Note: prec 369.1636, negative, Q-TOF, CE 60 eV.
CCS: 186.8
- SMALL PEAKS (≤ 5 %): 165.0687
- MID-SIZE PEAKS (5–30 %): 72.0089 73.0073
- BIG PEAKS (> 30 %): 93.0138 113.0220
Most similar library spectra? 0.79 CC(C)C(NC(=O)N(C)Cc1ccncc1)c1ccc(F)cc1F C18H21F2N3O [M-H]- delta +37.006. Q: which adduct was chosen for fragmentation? [M+HCOO]-. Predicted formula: C17H22F2N2O2. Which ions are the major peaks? 113.0220 C6H3F2-; 93.0138 C6H2F-; 73.0073 C6H-. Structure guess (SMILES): CCCC(NC(=O)NC1C=CC(CO)C1)c1ccc(F)cc1F.
